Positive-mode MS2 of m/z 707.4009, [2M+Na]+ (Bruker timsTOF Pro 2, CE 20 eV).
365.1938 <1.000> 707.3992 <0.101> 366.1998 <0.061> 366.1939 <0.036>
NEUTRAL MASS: 342.2056
FORMULA: C19H26N4O2
